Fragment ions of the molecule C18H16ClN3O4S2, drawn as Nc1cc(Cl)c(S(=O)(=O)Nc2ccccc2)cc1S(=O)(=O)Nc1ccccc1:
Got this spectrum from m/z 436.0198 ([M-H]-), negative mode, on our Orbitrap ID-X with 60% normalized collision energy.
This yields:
Big peaks (>30%):
92.0497 156.0112 280.0059
Mid-size peaks (5-30%):
88.0184 180.0678 244.0292 155.9845 91.0419 155.0032 195.0549 63.9617
